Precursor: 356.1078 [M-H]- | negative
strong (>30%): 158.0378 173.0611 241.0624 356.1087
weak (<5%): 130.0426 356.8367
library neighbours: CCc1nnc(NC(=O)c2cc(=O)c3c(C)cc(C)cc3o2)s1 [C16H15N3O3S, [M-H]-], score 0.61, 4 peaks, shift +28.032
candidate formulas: C26H15NO (-0.8 ppm), C18H19N3O3S (+1.0 ppm), C16H21F2N3S2 (+1.6 ppm), C11H13F6N7 (+4.0 ppm), C9H18F2N7O4P (+6.9 ppm); 85 CHNOPSFCl formulas within 10 ppm
formula: C18H19N3O3S
fragments: 173.0611 C11H9O2-
smiles: CCc1ccc2oc(C(=O)Nc3nnc(CC(C)C)s3)cc(=O)c2c1
name: 6-ethyl-N-[5-(2-methylpropyl)-1,3,4-thiadiazol-2-yl]-4-oxo-4H-chromene-2-carboxamide
instrument: Bruker timsTOF Pro 2
collision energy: stepped 20/40/60 eV
ccs: 196.3
